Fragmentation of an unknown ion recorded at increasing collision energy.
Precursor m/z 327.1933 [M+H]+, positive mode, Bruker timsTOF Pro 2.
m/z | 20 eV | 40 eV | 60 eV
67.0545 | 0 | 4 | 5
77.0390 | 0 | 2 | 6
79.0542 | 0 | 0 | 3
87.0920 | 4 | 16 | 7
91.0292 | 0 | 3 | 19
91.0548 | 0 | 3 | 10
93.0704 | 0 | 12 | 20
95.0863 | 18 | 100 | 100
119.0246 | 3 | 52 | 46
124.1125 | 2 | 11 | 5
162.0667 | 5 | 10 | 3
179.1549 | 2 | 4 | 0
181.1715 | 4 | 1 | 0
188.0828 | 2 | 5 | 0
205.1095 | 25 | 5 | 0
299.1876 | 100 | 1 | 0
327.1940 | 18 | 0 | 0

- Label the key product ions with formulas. 124.1125 C8H14N+, 95.0863 C7H11+, 93.0704 C7H9+, 91.0292 C5H3N2+, 87.0920 C4H11N2+
- Which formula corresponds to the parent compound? C17H22N6O
- SMILES: O=C(c1ccc2nnnn2c1)N1CCN(C2CC3CCC2C3)CC1
